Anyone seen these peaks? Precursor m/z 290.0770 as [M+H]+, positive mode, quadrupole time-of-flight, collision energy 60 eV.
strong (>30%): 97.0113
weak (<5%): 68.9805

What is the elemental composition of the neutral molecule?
C14H12FN3OS
SMILES:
Fc1ccc(Cc2nnc(NCc3ccsc3)o2)cc1
Title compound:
5-[(4-fluorophenyl)methyl]-N-[(thiophen-3-yl)methyl]-1,3,4-oxadiazol-2-amine
